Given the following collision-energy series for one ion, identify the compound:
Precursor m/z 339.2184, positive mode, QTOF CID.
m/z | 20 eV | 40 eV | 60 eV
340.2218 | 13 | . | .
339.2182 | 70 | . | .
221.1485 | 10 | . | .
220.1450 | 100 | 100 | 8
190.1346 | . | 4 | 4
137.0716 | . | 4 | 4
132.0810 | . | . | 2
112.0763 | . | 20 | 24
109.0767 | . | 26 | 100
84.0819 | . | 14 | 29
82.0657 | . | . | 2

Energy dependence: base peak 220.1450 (C12H18N3O+) at low CE -> 109.0767 (C6H9N2+) at high CE.
Fragmented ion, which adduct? [M+H]+. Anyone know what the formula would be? C20H26N4O. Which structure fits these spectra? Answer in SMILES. Cc1n[nH]c(C)c1CC(=O)N1CCCC1CN1CCc2ccccc21.
